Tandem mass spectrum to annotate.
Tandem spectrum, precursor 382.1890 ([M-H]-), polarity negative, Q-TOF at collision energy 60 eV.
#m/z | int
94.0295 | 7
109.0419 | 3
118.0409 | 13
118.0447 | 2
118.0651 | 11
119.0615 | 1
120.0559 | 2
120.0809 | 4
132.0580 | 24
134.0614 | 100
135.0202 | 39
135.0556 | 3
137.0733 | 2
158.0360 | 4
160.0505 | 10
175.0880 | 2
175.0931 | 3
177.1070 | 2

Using [M-H]-, the arithmetic 382.1890 + 1.0073 gives 383.1963 Da for M.
Candidates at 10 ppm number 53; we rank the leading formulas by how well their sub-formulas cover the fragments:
C17H26FN5O4 -1.6 ppm, 100%
C15H26ClN9O +3.6 ppm, 100%
C14H26N9O2P +4.1 ppm, 100%
C17H29N5O3S -7.4 ppm, 100%
C20H25N5O3 +1.4 ppm, 97%
Coverage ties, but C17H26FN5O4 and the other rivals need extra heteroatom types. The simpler C20H25N5O3 is right (+1.4 ppm; RDBE 11).
Consistent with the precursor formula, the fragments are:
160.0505 C8H6N3O-, loss of C12H18N2O2
158.0360 C8H4N3O-, loss of C12H20N2O2
134.0614 C8H8NO-, loss of C12H16N4O2
132.0580 C7H6N3-, loss of C13H18N2O3
120.0809 C8H10N-, loss of C12H14N4O3
118.0651 C8H8N-, loss of C12H16N4O3
118.0409 C6H4N3-, loss of C14H20N2O3
Cleavage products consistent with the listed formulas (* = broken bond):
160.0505 *CN(C)C(=O)Nc1cccnc1*
134.0614 *c1ccc(C(=O)NC)cc1
120.0809 *c1ccc(CN(*)C)cc1
118.0651 *c1ccc(CN(*)C)cc1
The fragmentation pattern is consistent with CNC(=O)c1ccc(CN(C)C(=O)Nc2cccnc2N2CCOCC2)cc1, formula C20H25N5O3.
